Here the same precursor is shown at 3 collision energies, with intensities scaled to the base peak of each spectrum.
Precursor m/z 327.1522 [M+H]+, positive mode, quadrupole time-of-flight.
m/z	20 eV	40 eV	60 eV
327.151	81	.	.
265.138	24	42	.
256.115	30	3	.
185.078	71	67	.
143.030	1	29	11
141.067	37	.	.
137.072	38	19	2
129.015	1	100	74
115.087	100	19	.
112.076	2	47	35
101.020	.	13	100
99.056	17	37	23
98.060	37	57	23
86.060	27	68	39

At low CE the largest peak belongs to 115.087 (C5H11N2O+); by high CE, 101.020 (C5H3F2+) is largest.
fragments	256.115 C13H16F2NO2+, 185.078 C10H11F2O+, 143.030 C7H5F2O+, 129.015 C6H3F2O+, 115.087 C5H11N2O+, 112.076 C6H10NO+, 101.020 C5H3F2+, 99.056 C4H7N2O+
formula	C16H20F2N2O3
smiles	CC(C)C(Oc1ccc(F)cc1F)C(=O)N1CCNC(=O)CC1
